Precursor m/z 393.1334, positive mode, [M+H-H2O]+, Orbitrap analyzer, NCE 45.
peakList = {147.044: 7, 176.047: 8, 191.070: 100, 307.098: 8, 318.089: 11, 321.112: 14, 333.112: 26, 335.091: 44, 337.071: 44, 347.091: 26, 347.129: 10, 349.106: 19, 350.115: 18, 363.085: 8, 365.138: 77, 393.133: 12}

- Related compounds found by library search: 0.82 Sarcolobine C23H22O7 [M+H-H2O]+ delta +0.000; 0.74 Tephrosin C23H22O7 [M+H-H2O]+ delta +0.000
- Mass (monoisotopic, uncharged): 410.1366
- Which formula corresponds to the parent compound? C23H22O7
